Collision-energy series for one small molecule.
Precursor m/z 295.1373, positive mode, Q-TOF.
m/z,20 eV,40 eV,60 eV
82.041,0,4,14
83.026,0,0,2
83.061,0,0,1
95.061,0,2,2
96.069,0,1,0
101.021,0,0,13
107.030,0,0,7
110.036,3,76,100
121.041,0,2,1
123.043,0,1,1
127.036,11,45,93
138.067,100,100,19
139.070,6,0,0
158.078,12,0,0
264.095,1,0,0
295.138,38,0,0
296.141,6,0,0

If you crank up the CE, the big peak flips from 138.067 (C6H8N3O+) to 110.036 (C4H4N3O+).
{"adduct": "[M+H]+", "formula": "C14H16F2N4O", "smiles": "c1(F)cc(F)ccc1CN(C)C(=O)Nc1cnn(CC)c1"}
